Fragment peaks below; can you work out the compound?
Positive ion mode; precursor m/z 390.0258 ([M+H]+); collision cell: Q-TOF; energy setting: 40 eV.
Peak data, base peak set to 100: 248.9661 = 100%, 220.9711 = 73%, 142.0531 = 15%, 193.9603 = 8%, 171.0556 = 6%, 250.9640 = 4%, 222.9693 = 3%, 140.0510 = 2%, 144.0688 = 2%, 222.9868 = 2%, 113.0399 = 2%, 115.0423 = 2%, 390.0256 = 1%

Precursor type [M+H]+; M(neutral) = 390.0258 - 1.0073 = 389.0185 Da.
Allowing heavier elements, C17H13BrFN3O2 fits at +2.6 ppm (RDBE 12).
Interpretation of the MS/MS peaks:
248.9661 C10H6BrN2O+, loss of C7H8FNO
220.9711 C9H6BrN2+, loss of C8H8FNO2
171.0556 C10H7N2O+, loss of C7H7BrFNO
142.0531 C9H6N2+, loss of C8H8BrFNO2
Structure: COc1ccc(F)c(NC(=O)c2cccc(-n3cc(Br)cn3)c2)c1 (C17H13BrFN3O2).
